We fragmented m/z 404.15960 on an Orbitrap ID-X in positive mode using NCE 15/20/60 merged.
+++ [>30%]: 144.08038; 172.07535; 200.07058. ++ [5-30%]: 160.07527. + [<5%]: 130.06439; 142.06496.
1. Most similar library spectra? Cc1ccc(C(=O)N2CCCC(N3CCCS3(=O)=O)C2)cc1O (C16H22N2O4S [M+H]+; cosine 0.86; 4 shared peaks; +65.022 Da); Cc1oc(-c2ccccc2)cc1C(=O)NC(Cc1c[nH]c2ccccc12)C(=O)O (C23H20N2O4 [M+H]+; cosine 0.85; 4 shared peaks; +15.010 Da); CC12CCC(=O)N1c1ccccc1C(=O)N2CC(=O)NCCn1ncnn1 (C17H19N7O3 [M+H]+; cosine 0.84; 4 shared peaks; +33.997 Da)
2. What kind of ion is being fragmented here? [M+H]+
3. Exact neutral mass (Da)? 403.1532
4. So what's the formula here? C23H21N3O4
5. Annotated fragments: 200.07058 C12H10NO2+, 172.07535 C11H10NO+, 144.08038 C10H10N+
6. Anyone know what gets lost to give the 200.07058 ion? C11H12N2O2
7. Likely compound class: Organic acids and derivatives / Carboxylic acids and derivatives
8. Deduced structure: C(=O)(O)C(Cc1c[nH]c2ccccc12)NC(=O)Cn1c(=O)cc(C)c2ccccc21
